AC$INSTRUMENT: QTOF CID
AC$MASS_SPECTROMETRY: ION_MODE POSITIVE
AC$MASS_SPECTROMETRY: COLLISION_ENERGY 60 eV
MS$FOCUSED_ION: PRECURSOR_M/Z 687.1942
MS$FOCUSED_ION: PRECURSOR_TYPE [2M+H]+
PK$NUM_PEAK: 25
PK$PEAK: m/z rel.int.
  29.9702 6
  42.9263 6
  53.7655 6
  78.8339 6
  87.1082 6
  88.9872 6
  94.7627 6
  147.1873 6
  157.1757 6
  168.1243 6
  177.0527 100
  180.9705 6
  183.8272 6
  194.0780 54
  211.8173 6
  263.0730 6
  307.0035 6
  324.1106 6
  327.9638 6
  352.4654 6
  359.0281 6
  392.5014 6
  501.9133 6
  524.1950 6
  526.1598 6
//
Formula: C15H14ClN7O
Fragments: 194.0780 C6H8N7O+, 177.0527 C6H5N6O+
Groups: amide, benzene ring, aryl chloride
Smiles: Cc1nc(C(=O)NC2CCc3c(Cl)cccc32)nn1-c1nnc[nH]1
Name: N-(4-chloro-2,3-dihydro-1H-inden-1-yl)-5-methyl-1-(4H-1,2,4-triazol-3-yl)-1H-1,2,4-triazole-3-carboxamide
